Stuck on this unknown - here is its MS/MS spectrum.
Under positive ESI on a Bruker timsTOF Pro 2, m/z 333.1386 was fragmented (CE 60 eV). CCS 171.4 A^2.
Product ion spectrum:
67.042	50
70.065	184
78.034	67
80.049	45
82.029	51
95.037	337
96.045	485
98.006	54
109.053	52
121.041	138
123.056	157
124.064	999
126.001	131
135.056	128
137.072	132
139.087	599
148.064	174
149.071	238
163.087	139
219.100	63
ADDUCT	[M+H]+
NEUTRAL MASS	332.1307
PRECURSOR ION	C16H21N4O2S+
FRAGMENTS	139.087 C7H11N2O+; 124.064 C6H8N2O+; 96.045 C5H6NO+
DIAGNOSTIC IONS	70.065 = pyrrolinium (proline/pyrrolidine immonium)
FORMULA	C16H20N4O2S
RDBE	9
GROUPS	aniline nitrogen, urea, pyridine, pyrrolidine, thiophene
SMILES	CN(C)c1ncccc1OC1CCN(C(=O)Nc2ccsc2)C1
